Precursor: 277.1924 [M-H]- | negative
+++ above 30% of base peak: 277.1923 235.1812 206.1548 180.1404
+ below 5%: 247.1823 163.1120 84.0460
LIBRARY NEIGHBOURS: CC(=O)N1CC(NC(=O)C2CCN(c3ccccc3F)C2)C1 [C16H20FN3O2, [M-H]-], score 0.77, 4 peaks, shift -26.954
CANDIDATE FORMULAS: C16H26N2O2 (+0.9 ppm), C15H31ClO2 (-5.7 ppm), C14H25F3N2 (+9.7 ppm); 8 CHNOPSFCl formulas within 10 ppm
FORMULA: C16H26N2O2
FRAGMENTS: 235.1812 C14H23N2O-, 206.1548 C13H20NO-, 180.1404 C11H18NO-, 84.0460 C4H6NO-
GROUPS: amide
SMILES: CC(=O)N1CC(NC(=O)CC(C2CCC2)C2CCC2)C1
INSTRUMENT: Bruker timsTOF Pro 2
COLLISION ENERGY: 20 eV
CCS: 174.9
